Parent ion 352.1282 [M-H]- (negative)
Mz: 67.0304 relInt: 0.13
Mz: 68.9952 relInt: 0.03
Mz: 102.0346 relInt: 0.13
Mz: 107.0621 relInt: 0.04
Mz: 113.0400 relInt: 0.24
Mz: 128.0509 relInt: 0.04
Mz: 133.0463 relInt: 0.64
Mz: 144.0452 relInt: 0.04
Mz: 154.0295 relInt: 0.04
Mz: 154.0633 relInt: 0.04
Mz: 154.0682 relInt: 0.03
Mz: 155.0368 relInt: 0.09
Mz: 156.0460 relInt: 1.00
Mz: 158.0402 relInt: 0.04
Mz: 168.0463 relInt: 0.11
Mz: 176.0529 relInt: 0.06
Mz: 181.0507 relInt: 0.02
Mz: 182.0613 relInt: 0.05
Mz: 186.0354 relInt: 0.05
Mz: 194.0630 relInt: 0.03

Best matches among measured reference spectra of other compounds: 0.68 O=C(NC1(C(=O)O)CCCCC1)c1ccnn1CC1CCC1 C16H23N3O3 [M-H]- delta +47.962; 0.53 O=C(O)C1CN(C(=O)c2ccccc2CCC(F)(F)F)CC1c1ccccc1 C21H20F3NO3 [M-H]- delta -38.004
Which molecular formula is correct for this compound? C17H18F3N3O2
Annotate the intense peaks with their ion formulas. 156.0460 C10H6NO-; 133.0463 C9H6F-; 113.0400 C9H5-
Which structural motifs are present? amide; alcohol; benzene ring; pyrazole; trifluoromethyl
Deduced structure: O=C(NC1CC(O)C1n1cccn1)c1ccccc1CCC(F)(F)F
Instrument: Bruker timsTOF Pro 2
Energy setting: 60 eV
CCS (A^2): 176.2
